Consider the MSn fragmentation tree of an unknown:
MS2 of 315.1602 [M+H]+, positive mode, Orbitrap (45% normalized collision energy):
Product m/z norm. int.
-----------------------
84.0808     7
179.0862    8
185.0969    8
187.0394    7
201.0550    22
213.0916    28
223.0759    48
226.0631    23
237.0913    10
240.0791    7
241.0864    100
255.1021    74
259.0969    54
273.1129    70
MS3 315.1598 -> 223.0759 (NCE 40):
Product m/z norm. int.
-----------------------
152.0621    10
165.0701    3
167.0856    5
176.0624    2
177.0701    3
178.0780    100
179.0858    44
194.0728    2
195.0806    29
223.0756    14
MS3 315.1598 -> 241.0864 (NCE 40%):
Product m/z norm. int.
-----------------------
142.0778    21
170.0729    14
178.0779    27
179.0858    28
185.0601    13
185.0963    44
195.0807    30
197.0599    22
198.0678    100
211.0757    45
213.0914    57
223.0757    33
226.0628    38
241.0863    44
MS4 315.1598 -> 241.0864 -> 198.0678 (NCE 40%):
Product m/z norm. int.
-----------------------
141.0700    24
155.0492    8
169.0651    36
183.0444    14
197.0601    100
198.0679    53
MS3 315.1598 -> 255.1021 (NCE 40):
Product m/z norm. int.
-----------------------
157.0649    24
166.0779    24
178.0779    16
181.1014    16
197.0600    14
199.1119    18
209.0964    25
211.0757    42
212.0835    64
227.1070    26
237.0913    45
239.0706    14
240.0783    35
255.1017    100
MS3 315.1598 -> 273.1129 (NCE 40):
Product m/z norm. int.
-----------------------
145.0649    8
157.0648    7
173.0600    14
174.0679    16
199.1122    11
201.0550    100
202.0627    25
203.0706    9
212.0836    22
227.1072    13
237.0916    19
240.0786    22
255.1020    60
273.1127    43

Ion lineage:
C19H23O4+ -(C4H12O2)-> C15H11O2+
C19H23O4+ -(C4H10O)-> C15H13O3+ -(C2H3O)-> C13H10O2+
C19H23O4+ -(C3H8O)-> C16H15O3+
C19H23O4+ -(C3H6)-> C16H17O4+
{"formula": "C19H22O4", "class": "Furanocoumarins", "smiles": "C=CC(C)(C)c1cc2cc3c(cc2oc1=O)OC(C(C)(C)O)C3", "name": "Rutamarin alcohol", "main_genus": "Ruta"}
